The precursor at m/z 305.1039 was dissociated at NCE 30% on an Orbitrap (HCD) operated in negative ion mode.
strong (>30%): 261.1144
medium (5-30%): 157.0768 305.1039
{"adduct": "[M-H]-", "formula": "C17H14N4O2", "fragments": "261.1144 C16H13N4-", "groups": "carboxylic acid; aniline nitrogen; benzene ring; pyridine; pyrimidine", "smiles": "Cc1ccc(C(=O)O)cc1Nc1nccc(-c2cccnc2)n1"}
